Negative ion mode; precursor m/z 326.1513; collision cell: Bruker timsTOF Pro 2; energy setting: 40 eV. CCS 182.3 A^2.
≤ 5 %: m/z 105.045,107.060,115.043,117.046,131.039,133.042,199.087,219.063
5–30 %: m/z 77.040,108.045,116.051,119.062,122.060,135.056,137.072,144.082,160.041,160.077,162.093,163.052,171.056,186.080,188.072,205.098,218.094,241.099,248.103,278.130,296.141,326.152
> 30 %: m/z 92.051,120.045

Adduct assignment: [M-H]-
Formula: C18H21N3O3
Ion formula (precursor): C18H20N3O3-
From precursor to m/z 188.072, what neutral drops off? C7H10N2O
Substructure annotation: amide; alcohol; benzene ring; pyridine
Suggested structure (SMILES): CCC(NC(=O)c1ccccc1)C(=O)NCc1cccc(CO)n1
